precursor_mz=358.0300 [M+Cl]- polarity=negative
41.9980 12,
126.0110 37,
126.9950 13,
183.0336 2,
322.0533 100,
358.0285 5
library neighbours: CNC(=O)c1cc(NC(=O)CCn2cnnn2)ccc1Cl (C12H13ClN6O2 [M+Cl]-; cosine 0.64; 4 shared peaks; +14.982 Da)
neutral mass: 323.0608
candidate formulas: C13H14ClN5OS (-0.5 ppm), C6H13F4N7S2 (-1.2 ppm), C18H13NO3S (-3.1 ppm), C10H21Cl2FNO3P (-4.4 ppm); 42 CHNOPSFCl formulas within 5 ppm
formula: C13H14ClN5OS
fragments: 322.0533 C13H13ClN5OS-, 126.0110 C6H5ClN-, 41.9980 CNO-
diagnostic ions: 41.9980 = cyanate
smiles: Cc1nnc(N2CC(NC(=O)Nc3cccc(Cl)c3)C2)s1
name: 1-(3-Chlorophenyl)-3-[1-(5-methyl-1,3,4-thiadiazol-2-yl)azetidin-3-yl]urea
instrument: Orbitrap ID-X
collision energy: NCE 20
